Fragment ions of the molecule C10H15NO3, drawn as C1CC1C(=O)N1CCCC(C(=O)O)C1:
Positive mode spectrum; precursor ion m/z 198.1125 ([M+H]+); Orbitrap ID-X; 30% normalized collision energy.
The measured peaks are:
198.1125 4 [C10H16NO3+]
180.1019 17 [C10H14NO2+]
152.1068 24 [C9H14NO+]
130.0860 100 [C6H12NO2+]
112.0755 46 [C6H10NO+]
84.0805 45 [C5H10N+]
69.0332 89 [C4H5O+]
41.0385 3 [C3H5+]
